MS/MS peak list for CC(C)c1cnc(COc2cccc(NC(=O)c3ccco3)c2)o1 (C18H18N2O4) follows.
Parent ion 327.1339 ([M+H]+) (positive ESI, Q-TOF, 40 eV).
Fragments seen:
5-30%: m/z 204.066; 136.041; 95.013; 94.066; 81.057; 80.051; 79.055; 68.050
above 30% of base peak: m/z 124.077; 96.081; 82.065
Ion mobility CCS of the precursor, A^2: 176.6
